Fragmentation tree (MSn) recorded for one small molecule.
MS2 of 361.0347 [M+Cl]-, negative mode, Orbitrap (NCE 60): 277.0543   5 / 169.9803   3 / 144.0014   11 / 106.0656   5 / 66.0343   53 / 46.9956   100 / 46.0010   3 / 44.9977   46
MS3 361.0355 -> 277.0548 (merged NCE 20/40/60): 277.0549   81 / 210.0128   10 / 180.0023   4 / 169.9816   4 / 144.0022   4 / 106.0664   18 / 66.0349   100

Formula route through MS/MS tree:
C15H16Cl2FN2OS- -(CH5ClS)-> C14H11ClFN2O-
Formula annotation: C15H16ClFN2OS. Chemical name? N-(3-chloro-4-fluorophenyl)-4-(methylsulfanyl)-2-(1H-pyrrol-1-yl)butanamide. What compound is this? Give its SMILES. CSCCC(C(=O)Nc1ccc(F)c(Cl)c1)n1cccc1.
